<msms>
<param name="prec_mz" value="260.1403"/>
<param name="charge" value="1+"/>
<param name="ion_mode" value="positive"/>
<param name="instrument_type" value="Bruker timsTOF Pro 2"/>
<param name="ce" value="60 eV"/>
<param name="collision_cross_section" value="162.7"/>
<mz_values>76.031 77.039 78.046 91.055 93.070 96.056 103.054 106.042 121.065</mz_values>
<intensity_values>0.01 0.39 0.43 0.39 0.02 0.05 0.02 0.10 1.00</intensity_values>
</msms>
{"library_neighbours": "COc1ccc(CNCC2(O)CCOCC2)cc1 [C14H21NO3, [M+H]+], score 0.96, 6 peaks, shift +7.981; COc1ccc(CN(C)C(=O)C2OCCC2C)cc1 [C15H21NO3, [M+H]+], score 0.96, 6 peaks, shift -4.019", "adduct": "[M+H]+", "formula": "C14H17N3O2", "precursor_ion": "C14H18N3O2+", "smiles": "COc1ccc(CCC(=O)Nc2cnn(C)c2)cc1", "name": "3-(4-methoxyphenyl)-N-(1-methyl-1H-pyrazol-4-yl)propanamide"}
